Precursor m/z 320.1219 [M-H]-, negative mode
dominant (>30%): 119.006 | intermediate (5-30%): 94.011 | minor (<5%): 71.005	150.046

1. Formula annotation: C16H17F2N3O2
2. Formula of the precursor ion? C16H16F2N3O2-
3. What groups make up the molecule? amide; benzene ring
4. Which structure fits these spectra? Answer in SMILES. Cc1cc(C)cc(C(=O)NC2(c3noc(C(F)F)n3)CCC2)c1
5. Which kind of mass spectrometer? Bruker timsTOF Pro 2
6. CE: 40 eV
7. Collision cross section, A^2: 179.8
